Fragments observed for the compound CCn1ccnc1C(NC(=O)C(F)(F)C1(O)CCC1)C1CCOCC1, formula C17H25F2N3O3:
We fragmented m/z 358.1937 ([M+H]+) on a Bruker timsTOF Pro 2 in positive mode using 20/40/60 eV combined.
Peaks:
m/z:
109.077,135.093,147.093,161.108,163.124,175.124,193.134,358.196
Int.:
0.04,0.07,0.04,0.06,0.49,0.11,0.36,1.00
ann:
-,-,-,-,-,-,-,C17H26F2N3O3+
CCS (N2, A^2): 180.9
